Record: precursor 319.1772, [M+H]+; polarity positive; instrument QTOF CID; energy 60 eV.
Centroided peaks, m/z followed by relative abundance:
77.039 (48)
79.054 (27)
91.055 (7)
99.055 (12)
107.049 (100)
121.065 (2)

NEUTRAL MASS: 318.1692
PRECURSOR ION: C16H23N4O3+
FRAGMENTS: 107.049 C7H7O+; 99.055 C4H7N2O+; 91.055 C7H7+; 79.054 C6H7+; 77.039 C6H5+
DIAGNOSTIC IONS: 91.055 = benzyl/tropylium, 77.039 = phenyl
FORMULA: C16H22N4O3
RDBE: 8
GROUPS: urea; benzene ring
SMILES: Cc1noc(CCNC(=O)NCc2ccccc2OC(C)C)n1
